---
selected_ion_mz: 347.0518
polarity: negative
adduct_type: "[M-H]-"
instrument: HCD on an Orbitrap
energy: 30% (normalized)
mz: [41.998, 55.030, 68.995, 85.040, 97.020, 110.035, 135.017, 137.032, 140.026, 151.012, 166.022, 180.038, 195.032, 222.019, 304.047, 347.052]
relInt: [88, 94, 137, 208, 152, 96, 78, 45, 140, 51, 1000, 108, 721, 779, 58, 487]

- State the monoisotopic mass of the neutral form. 348.0601
- PRECURSOR_FORMULA: C13H11ClF3N4O2-
- Note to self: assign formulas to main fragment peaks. 140.026 C5H3FN3O-; 110.035 C4H4N3O-; 68.995 CF3-; 41.998 CNO-
- Fragment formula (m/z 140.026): C5H3FN3O-
- Going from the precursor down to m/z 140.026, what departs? C8H8ClF2NO
- Any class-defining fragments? 41.998 = cyanate
- Write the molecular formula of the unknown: C13H12ClF3N4O2
- Sum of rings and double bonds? 8
- What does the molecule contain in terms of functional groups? amide; benzene ring; trifluoromethyl; aryl chloride
- Deduced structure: C(=O)(Cn1nc(C(F)(F)F)n(C)c1=O)Nc1ccc(C)c(Cl)c1
